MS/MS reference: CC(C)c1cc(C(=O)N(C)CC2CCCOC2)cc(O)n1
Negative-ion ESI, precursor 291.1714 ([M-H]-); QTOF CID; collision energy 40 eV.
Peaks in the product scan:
mz = 108.082; intensity = 9; id = C7H10N-
mz = 135.069; intensity = 9; id = C8H9NO-
mz = 136.076; intensity = 33; id = C8H10NO-
mz = 193.098; intensity = 8; id = C10H13N2O2-
mz = 205.098; intensity = 14; id = C11H13N2O2-
mz = 249.124; intensity = 13; id = C13H17N2O3-
mz = 263.176; intensity = 8; id = C15H23N2O2-
mz = 291.172; intensity = 100; id = C16H23N2O3-
CCS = 179.9
